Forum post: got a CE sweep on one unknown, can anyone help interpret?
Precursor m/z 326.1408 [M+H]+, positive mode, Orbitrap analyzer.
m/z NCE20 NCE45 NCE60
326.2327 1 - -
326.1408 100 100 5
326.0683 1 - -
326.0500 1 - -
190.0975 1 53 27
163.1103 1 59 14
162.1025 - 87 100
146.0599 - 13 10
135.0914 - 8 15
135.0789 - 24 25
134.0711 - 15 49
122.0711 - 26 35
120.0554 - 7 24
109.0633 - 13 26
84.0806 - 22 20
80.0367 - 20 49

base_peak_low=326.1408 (C17H17FN5O+); base_peak_high=162.1025 (C9H12N3+)
1. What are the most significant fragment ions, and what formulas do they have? 163.1103 C9H13N3+, 162.1025 C9H12N3+, 135.0789 C7H9N3+, 134.0711 C7H8N3+, 122.0711 C6H8N3+, 120.0554 C6H6N3+, 109.0633 C5H7N3+, 84.0806 C5H10N+
2. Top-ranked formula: C17H16FN5O
3. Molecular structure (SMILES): n1cncc(-c2nc(-c3ccccc3F)no2)c1N1CCCCC1
